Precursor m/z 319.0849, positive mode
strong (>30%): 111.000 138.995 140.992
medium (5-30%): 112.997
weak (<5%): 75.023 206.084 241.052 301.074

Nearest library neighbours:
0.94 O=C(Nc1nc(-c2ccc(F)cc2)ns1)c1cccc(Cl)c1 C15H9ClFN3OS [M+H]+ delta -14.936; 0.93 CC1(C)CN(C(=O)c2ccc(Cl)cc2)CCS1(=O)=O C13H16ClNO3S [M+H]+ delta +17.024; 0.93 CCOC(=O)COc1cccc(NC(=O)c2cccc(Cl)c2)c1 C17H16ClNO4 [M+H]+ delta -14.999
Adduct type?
[M+H]+
Candidate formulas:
C16H15ClN2O3 (+1.6 ppm), C12H19N2O4PS (-8.5 ppm), C13H19ClN2O3S (-9.0 ppm); 75 CHNOPSFCl formulas within 10 ppm
Best-fit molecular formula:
C16H15ClN2O3
MS2 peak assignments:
138.995 C7H4ClO+, 111.000 C6H4Cl+
Structure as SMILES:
COC(=O)CNc1ccccc1NC(=O)c1ccc(Cl)cc1
Name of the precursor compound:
methyl 2-{[2-(4-chlorobenzamido)phenyl]amino}acetate
Instrument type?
Bruker timsTOF Pro 2
Energy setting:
40 eV
Collision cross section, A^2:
175.3
